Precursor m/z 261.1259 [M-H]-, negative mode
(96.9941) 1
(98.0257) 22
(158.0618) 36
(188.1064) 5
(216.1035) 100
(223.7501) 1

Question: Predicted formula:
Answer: C14H18N2O3
Question: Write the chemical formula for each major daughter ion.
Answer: 216.1035 C13H14NO2-; 158.0618 C10H8NO-; 98.0257 C4H4NO2-
Question: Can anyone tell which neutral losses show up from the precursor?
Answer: CH3NO (formamide (or NH3 + CO)) to 216.1035
Question: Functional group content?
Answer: amide, alcohol, benzene ring, pyrrolidine
Question: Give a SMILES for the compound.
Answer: NC(=O)C1(O)CCN(C(=O)c2c(C)cccc2C)C1
Question: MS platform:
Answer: Bruker timsTOF Pro 2
Question: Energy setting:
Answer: 20 eV
Question: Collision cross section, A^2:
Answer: 184.6
